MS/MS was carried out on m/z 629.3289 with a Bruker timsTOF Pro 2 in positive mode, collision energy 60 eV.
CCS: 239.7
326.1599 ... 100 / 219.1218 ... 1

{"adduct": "[2M+Na]+", "formula": "C15H21N5O2", "fragments": "326.1599 C15H21N5NaO2+", "smiles": "Cc1n[nH]c(C2CCOC2CN(C)C(=O)c2cc[nH]c2C)n1"}
